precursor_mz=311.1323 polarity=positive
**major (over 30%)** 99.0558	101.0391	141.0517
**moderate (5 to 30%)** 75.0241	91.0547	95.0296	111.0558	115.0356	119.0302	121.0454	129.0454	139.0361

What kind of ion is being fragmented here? [M+H]+. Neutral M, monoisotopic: 310.1241. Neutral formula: C14H16F2N4O2. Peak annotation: 141.0517 C8H7F2+; 115.0356 C6H5F2+; 101.0391 C8H5+; 99.0558 C4H7N2O+; 91.0547 C7H7+. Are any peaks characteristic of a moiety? 91.0547 = benzyl/tropylium. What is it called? 1-[1-(3,4-difluorophenyl)ethyl]-3-[2-(3-methyl-1,2,4-oxadiazol-5-yl)ethyl]urea. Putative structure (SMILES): Cc1noc(CCNC(=O)NC(C)c2ccc(F)c(F)c2)n1. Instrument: Bruker timsTOF Pro 2. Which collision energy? 60 eV. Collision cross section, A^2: 169.5.
